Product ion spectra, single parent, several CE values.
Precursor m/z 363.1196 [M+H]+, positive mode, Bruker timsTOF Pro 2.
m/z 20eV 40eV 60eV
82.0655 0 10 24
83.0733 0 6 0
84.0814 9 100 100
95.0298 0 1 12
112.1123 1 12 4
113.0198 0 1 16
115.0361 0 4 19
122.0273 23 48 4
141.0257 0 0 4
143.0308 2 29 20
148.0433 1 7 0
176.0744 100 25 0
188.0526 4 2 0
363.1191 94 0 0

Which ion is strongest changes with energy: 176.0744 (C7H14NO2S+) at the low end, 84.0814 (C5H10N+) at the high end.
Q: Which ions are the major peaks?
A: 176.0744 C7H14NO2S+; 143.0308 C7H5F2O+; 122.0273 C3H8NO2S+; 115.0361 C6H5F2+; 113.0198 C6H3F2+; 84.0814 C5H10N+; 82.0655 C5H8N+
Q: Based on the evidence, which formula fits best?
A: C15H20F2N2O4S
Q: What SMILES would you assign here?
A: CCS(=O)(=O)N1CCC(NC(=O)COc2ccc(F)cc2F)CC1
Q: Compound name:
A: 2-(2,4-difluorophenoxy)-N-[1-(ethanesulfonyl)piperidin-4-yl]acetamide
